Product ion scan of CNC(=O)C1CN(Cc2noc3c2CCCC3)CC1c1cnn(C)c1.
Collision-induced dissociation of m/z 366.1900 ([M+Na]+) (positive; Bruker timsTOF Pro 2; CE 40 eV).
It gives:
95.061:19 [C5H7N2+] 135.092:29 [C8H11N2+] 161.072:16 [C9H9N2O+] 162.104:24 [C9H12N3+] 178.098:14 [C9H12N3O+] 192.114:19 [C10H14N3O+] 221.140:100 [C11H17N4O+]
